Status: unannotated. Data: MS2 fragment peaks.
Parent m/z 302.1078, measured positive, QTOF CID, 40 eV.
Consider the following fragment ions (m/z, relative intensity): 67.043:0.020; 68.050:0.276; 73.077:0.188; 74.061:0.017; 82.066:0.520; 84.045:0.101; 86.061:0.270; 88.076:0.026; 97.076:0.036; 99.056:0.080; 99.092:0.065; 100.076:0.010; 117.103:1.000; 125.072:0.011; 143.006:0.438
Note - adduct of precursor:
[M+H]+
What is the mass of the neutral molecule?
301.0993
Determine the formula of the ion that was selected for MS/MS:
C13H18ClFN3O2+
Peak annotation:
143.006 C7H5ClF+, 117.103 C5H13N2O+, 82.066 C5H8N+
Annotation, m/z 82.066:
C5H8N+
What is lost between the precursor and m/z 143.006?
C6H13N3O2
Determine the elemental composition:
C13H17ClFN3O2
Double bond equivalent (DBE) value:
6
Notes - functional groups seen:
alcohol, secondary amine, urea, benzene ring, pyrrolidine, aryl fluoride, aryl chloride
Inferred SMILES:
CN(C(=O)NCc1c(F)cccc1Cl)C1CNCC1O
